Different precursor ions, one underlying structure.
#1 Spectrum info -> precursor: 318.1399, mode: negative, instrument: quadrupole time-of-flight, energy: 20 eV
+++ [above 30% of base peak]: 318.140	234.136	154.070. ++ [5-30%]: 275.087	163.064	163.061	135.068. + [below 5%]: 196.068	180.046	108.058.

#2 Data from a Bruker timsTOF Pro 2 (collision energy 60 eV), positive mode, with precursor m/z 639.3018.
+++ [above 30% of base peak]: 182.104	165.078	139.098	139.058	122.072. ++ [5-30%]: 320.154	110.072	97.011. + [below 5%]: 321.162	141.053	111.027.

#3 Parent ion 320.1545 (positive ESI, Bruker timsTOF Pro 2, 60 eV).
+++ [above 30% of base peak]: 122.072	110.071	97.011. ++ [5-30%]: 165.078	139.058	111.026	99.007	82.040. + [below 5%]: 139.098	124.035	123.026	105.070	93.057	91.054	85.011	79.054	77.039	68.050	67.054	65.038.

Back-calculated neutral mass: 319.1472 from 318.1399 as [M-H]-; 319.1473 from 639.3018 as [2M+H]+; 319.1472 from 320.1545 as [M+H]+.
Provide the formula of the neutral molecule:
C15H21N5OS
Main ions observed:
from the [M+H]+ precursor, 165.078 C7H9N4O+, 139.058 C8H11S+, 122.072 C6H8N3+, 110.071 C5H8N3+, 97.011 C5H5S+
Putative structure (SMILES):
CC(C)C(NC(=O)NCc1nnc2n1CCC2)c1cccs1
